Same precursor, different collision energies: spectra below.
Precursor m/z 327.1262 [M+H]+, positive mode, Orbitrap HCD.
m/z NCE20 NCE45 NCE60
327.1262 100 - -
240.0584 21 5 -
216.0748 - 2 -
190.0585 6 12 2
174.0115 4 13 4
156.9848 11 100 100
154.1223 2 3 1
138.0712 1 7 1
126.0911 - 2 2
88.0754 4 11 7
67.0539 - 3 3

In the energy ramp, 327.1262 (C16H21ClFN2O2+) starts as the base peak and 156.9848 (C7H3ClFO+) ends as it.
Fragment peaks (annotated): 240.0584 C12H12ClFNO+; 174.0115 C7H6ClFNO+; 156.9848 C7H3ClFO+; 88.0754 C4H10NO+. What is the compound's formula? C16H20ClFN2O2. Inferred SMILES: O=C(NCC1(N2CCOCC2)CCC1)c1c(F)cccc1Cl.
